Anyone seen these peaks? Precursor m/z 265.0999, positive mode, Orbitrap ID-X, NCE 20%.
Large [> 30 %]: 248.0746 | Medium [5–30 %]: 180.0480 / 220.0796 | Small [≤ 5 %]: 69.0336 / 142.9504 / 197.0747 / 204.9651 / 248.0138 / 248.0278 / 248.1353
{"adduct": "[M+H]+", "neutral_mass": "264.0932", "formula": "C13H16N2O2S", "neutral_losses": "H3N (ammonia) to 248.0746, CH3NO (formamide (or NH3 + CO)) to 220.0796", "groups": "amide; thiophene", "smiles": "c1(C(N)=O)c(NC(=O)C2CC2)sc2c1CCCC2"}
